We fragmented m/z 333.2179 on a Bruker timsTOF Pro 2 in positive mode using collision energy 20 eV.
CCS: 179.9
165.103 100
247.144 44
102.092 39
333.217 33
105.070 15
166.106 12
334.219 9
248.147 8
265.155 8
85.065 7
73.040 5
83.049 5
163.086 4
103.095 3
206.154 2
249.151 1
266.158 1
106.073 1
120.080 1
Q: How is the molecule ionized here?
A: [M+H]+
Q: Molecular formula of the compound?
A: C19H28N2O3
Q: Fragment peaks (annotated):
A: 265.155 C14H21N2O3+, 247.144 C14H19N2O2+, 165.103 C9H13N2O+, 105.070 C8H9+, 102.092 C5H12NO+, 85.065 C5H9O+, 83.049 C5H7O+, 73.040 C2H5N2O+
Q: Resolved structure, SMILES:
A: CC1(NC(=O)NCc2cccc(COC3CCCC3)c2)CCOC1
